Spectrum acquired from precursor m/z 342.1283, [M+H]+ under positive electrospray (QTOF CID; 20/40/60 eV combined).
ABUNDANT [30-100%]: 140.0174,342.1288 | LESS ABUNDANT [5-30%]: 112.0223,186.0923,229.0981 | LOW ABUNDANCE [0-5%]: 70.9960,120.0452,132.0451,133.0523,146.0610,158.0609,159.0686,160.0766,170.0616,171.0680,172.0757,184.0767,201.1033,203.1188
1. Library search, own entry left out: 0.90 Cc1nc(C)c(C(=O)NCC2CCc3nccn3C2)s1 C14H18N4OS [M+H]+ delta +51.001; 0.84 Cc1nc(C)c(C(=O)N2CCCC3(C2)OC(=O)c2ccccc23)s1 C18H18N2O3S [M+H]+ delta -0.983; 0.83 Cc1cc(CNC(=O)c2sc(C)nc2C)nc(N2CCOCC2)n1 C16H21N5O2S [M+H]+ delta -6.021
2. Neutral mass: 341.1198
3. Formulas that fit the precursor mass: C16H24NO3PS (-1.3 ppm), C12H18F3N3O5 (+3.4 ppm), C18H19N3O2S (+3.6 ppm), C13H25FNO4PS (-4.6 ppm), C12H21ClF5NO2 (+8.6 ppm); 63 CHNOPSFCl formulas within 10 ppm
4. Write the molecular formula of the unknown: C18H19N3O2S
5. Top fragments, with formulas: 229.0981 C13H13N2O2+, 203.1188 C12H15N2O+, 186.0923 C12H12NO+, 140.0174 C6H6NOS+, 112.0223 C5H6NS+
6. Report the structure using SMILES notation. Cc1nc(C)c(C(=O)N2CCC(c3nc4ccccc4o3)CC2)s1
